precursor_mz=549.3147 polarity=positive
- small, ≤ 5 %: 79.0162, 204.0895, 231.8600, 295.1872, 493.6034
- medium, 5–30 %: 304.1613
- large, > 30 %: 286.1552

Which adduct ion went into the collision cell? [2M+Na]+
Give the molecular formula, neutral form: C14H21N3O2
Fragment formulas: 79.0162 C3H4NaO+
What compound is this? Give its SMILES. Cc1nc(C)c(C(=O)N2CCC(N3CCCC3)C2)o1
Which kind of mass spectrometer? Bruker timsTOF Pro 2
Collision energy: 20/40/60 eV combined
Collision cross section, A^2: 293.5
